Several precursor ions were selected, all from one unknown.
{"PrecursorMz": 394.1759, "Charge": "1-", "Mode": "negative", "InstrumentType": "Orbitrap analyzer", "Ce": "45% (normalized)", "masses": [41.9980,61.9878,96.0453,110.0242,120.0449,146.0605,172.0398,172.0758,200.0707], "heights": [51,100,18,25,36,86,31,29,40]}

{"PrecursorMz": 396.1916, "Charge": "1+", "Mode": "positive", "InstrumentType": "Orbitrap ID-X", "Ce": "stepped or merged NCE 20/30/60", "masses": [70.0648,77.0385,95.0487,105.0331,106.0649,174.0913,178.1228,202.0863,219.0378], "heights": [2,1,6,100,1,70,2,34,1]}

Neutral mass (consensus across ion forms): 395.1832 from 394.1759 as [M-H]-, 395.1843 from 396.1916 as [M+H]+
FORMULA	C22H25N3O4
FRAGMENTS	from the [M+H]+ precursor, 202.0863 C12H12NO2+; 174.0913 C11H12NO+; 105.0331 C7H5O+; 95.0487 C6H7O+
SMILES	O=C(NC1CCN(C(=O)c2ccoc2)CC1)C1CCCN1C(=O)c1ccccc1
